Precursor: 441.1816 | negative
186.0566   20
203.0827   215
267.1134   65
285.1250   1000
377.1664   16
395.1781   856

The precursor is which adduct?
[M+HCOO]-
Formulas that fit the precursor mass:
C23H25FN2O3 (-3.8 ppm), C18H31ClF2N2OS (+5.1 ppm), C16H25FN8OS (-5.6 ppm), C25H29ClO2 (-5.6 ppm), C14H30FN6O2PS (-9.8 ppm); 94 CHNOPSFCl formulas within 10 ppm
Which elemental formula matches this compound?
C23H25FN2O3
Top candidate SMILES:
CC(NC(=O)N1CCC(O)(Cc2ccc(F)cc2)CC1)c1cc2ccccc2o1
Instrument:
Bruker timsTOF Pro 2
Collision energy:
20 eV
CCS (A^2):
209.8
